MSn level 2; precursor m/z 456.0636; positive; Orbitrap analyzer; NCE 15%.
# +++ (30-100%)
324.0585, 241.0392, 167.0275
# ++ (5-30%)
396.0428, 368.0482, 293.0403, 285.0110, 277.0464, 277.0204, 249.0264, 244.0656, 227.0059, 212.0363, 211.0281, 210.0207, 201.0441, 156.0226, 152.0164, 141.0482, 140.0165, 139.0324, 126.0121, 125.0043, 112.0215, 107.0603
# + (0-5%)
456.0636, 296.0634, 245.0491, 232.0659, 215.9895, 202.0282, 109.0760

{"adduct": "[M+H]+", "formula": "C16H17N5O7S2", "groups": "carboxylic acid, ester, amide, lactam, thioether, thiazole", "smiles": "C(=O)(O)C1=C(COC(C)=O)CSC2C(NC(=O)C(=NOC)c3csc(N)n3)C(=O)N12", "name": "cefotaxime", "reported_from": "Melodinus khasianus, Melodinus cochinchinensis"}
